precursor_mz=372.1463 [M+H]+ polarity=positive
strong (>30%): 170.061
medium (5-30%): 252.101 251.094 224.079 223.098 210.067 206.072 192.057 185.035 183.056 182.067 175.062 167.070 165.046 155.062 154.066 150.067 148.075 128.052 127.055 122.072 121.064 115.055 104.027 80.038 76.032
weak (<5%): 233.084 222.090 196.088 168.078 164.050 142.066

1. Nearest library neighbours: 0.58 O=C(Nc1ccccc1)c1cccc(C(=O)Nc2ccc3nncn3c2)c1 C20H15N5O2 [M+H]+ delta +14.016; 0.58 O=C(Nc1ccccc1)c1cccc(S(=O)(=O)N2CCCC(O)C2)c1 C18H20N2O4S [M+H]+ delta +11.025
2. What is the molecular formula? C21H17N5O2
3. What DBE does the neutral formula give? 16
4. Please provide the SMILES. Cc1nc2ccc(NC(=O)c3cccc(C(=O)Nc4ccccc4)c3)cn2n1
5. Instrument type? Bruker timsTOF Pro 2
6. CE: 60 eV
7. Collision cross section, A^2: 205.2
